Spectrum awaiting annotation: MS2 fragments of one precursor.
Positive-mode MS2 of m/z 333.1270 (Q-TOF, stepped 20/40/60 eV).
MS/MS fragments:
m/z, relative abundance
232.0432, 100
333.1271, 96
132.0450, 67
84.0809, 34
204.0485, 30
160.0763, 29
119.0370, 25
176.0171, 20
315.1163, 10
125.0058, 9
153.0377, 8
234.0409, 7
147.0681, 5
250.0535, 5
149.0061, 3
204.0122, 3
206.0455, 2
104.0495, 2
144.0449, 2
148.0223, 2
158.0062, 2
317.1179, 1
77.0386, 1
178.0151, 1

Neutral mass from [M+H]+: 333.1270 - 1.0073 = 332.1197 Da.
Taking C17H20N2O3S from the 71 candidates at 10 ppm (+0.8 ppm error, RDBE 9).
Assigned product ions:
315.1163 C17H19N2O2S+, loss of water (H2O)
232.0432 C12H10NO2S+, loss of C5H11NO
204.0485 C11H10NOS+, loss of C6H11NO2
176.0171 C9H6NOS+, loss of C8H15NO2
84.0809 C5H10N+, loss of C12H11NO3S; tetrahydropyridinium (piperidine type)
Cleaved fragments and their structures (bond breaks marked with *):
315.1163 *C1CCCN(C(=O)c2csc(-c3ccc(OCC)cc3)n2)C1
232.0432 *C(=O)c1csc(-c2ccc(OCC)cc2)n1
204.0485 *c1csc(-c2ccc(OCC)cc2)n1
176.0171 *Oc1ccc(-c2nc(*)cs2)cc1
What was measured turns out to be CCOc1ccc(-c2nc(C(=O)N3CCCC(O)C3)cs2)cc1, i.e. C17H20N2O3S.
